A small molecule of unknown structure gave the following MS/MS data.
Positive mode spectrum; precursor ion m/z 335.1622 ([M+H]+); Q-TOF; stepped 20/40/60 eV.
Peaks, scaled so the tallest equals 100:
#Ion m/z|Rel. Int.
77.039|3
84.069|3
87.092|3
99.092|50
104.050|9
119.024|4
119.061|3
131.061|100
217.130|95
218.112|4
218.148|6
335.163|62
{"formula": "C18H18N6O", "smiles": "N#Cc1c[nH]c(C(=O)N2CCN(Cc3nc4ccccc4[nH]3)CC2)c1", "name": "5-{4-[(1H-1,3-benzodiazol-2-yl)methyl]piperazine-1-carbonyl}-1H-pyrrole-3-carbonitrile"}
